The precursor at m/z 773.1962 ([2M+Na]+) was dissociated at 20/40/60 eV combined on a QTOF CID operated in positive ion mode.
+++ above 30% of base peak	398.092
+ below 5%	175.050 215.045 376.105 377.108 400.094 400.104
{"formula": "C18H15F2N3O4", "precursor_ion": "C36H30F4N6NaO8+", "fragments": "398.092 C18H15F2N3NaO4+", "rdbe": "12", "groups": "carboxylic acid, amide, benzene ring, imidazole, aryl fluoride", "smiles": "C(C(=O)O)C(NC(=O)Cn1c(=O)[nH]c2ccccc21)c1ccc(F)cc1F", "name": "3-(2,4-difluorophenyl)-3-[2-(2-oxo-2,3-dihydro-1H-1,3-benzodiazol-1-yl)acetamido]propanoic acid"}
